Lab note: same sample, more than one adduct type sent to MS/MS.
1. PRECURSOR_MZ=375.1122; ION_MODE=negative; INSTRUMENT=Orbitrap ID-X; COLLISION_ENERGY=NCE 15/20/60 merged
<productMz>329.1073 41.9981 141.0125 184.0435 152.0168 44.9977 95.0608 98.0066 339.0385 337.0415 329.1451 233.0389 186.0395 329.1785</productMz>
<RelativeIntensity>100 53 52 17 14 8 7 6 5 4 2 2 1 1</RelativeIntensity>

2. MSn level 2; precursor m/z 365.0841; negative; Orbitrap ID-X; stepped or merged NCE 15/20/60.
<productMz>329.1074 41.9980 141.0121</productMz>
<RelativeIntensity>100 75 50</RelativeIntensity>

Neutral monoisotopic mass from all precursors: 330.1140 from 375.1122 as [M+HCOO]-, 330.1147 from 365.0841 as [M+Cl]-.
1. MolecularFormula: C16H18N4O2S
2. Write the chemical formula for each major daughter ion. from the [M+Cl]- precursor, 329.1074 C16H17N4O2S-, 141.0121 C5H5N2OS-, 41.9980 CNO-
3. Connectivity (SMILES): Cc1cc(C)n(C(CNC(=O)Nc2cccs2)c2ccco2)n1
